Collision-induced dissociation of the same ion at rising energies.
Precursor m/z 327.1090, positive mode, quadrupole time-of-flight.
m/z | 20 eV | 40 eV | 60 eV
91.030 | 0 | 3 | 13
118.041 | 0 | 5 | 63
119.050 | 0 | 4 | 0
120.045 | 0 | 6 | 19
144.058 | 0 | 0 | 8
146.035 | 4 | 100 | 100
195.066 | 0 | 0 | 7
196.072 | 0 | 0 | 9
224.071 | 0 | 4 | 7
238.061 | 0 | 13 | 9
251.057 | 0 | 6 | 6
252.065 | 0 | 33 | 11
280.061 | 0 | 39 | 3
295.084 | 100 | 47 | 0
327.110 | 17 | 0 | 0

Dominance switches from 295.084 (C15H11N4O3+) to 146.035 (C7H4N3O+) across the collision energy range.
1. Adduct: [M+H]+
2. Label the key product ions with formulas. 295.084 C15H11N4O3+; 238.061 C13H8N3O2+; 146.035 C7H4N3O+; 120.045 C7H6NO+; 118.041 C6H4N3+
3. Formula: C16H14N4O4
4. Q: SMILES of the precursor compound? COC(=O)c1cc(OC)ccc1NC(=O)c1cn2cccnc2n1
